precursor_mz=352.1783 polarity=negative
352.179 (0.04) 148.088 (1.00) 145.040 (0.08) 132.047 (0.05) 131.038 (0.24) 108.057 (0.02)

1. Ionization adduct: [M-H]-
2. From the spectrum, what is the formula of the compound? C19H23N5O2
3. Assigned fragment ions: 148.088 C8H10N3-, 145.040 C8H5N2O-, 132.047 C8H6NO-
4. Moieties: methoxy; secondary amine; nitrile; benzene ring
5. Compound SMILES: COc1ccc(CNCC2CCC(c3nc(C4CC4)n[nH]3)O2)cc1C#N
6. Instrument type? Bruker timsTOF Pro 2
7. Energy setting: 40 eV
8. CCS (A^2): 185.1
